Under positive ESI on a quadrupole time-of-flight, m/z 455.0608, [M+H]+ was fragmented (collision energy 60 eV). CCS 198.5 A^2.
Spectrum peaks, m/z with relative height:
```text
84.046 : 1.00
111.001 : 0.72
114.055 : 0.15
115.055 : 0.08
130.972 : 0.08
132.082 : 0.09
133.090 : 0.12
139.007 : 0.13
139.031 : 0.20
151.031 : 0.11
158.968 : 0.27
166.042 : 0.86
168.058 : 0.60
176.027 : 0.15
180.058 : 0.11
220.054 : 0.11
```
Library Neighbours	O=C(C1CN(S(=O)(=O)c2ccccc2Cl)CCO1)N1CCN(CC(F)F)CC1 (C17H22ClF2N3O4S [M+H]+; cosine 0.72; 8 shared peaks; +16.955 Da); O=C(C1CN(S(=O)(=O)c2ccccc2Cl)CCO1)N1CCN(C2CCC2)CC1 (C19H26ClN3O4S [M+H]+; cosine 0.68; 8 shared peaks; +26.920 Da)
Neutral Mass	454.0521
Candidate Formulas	C11H16F6O12 (-2.4 ppm), C20H20Cl2N2O4S (+3.2 ppm), C14H17F6N2O4PS (-3.4 ppm), C16H15F4N2O7P (-3.9 ppm); 422 CHNOPSFCl formulas within 10 ppm
Formula	C20H20Cl2N2O4S
Groups	amide, sulfonamide, benzene ring, morpholine, aryl chloride
Name	7-chloro-2-[4-(2-chlorobenzenesulfonyl)morpholine-2-carbonyl]-1,2,3,4-tetrahydroisoquinoline
Smiles	O=S(=O)(c1ccccc1Cl)N1CCOC(C(=O)N2CCc3ccc(Cl)cc3C2)C1
